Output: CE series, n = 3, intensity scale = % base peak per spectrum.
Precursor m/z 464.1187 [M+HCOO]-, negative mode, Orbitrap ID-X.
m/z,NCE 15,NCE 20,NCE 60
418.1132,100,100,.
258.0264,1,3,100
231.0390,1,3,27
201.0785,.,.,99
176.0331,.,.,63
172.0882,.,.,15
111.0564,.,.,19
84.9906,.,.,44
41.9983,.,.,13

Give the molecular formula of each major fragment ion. 418.1132 C19H15F3N5O3-, 201.0785 C10H9N4O-, 176.0331 C7H5F3NO-, 84.9906 CF3O-, 41.9983 CNO-. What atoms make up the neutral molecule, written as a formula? C19H16F3N5O3. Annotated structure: O=C(Cn1nc(-c2cccnc2)n(C2CC2)c1=O)Nc1ccc(OC(F)(F)F)cc1.
